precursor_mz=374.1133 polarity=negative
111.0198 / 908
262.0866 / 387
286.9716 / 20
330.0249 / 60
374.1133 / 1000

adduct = [M-H]-
formula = C21H17N3O4
class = Organoheterocyclic compounds > Indoles and derivatives > Pyridoindoles
smiles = C1(=O)NCC(=O)N2C1Cc1c([nH]c3ccccc13)C2c1ccc2c(c1)OCO2
name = Nortadalafil
instrument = Orbitrap ID-X
collision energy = NCE 20%
